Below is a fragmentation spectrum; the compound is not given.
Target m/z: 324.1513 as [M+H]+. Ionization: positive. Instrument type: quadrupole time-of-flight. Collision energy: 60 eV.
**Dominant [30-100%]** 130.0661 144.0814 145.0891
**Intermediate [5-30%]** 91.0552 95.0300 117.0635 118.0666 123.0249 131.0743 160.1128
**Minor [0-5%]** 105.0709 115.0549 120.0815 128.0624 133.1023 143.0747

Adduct [M+H]+ -> M = 324.1513 - 1.0073 = 323.1440 Da
35 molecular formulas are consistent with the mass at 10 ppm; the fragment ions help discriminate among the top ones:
C19H18FN3O +2.0 ppm, 98%
C9H16F3N9O +3.2 ppm, 100%
C12H15F2N9 +6.7 ppm, 100%
Product-ion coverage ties C19H18FN3O with C12H15F2N9; formula assigned as C19H18FN3O (+2.0 ppm, RDBE 12).
Fragment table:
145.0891 C10H11N+, loss of C9H8FN2O
95.0300 C6H4F+, loss of C13H15N3O
Which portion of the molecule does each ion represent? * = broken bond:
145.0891 *Nc1cccc2c1CCCC2
95.0300 *c1ccc(F)cc1
Annotation: Fc1ccc(-c2nnc(CNc3cccc4c3CCCC4)o2)cc1, C19H18FN3O
